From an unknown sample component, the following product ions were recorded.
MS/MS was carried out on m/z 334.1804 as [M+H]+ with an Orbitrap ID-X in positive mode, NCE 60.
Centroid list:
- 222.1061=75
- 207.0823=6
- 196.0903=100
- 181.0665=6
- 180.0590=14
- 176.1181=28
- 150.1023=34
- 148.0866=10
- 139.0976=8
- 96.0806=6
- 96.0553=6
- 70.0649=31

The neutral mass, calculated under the [M+H]+ assumption, is 334.1804 - 1.0073 = 333.1731 Da.
16 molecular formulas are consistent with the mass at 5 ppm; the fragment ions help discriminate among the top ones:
C14H25ClFN5O -0.1 ppm, 88%
C13H25FN5O2P +0.4 ppm, 73%
C15H23N7S -1.3 ppm, 100%
C10H26F2N5O3P -3.0 ppm, 70%
C12H24FN7OS -4.8 ppm, 100%
Tie-break: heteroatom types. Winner C15H23N7S (-1.3 ppm, RDBE 8); runner-up C12H24FN7OS needs more element kinds.
Major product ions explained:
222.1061 C11H16N3S+, loss of C4H8N4
196.0903 C9H14N3S+, loss of C6H10N4
181.0665 C8H11N3S+, loss of C7H13N4
180.0590 C8H10N3S+, loss of C7H14N4
176.1181 C10H14N3+, loss of C5H10N4S
150.1023 C8H12N3+, loss of C7H12N4S
148.0866 C8H10N3+, loss of C7H14N4S
139.0976 C6H11N4+, loss of C9H13N3S
70.0649 C4H8N+, loss of C11H16N6S
Formula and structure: C15H23N7S; CCc1cc(N2CCN(CCn3nccn3)CC2)nc(SC)n1
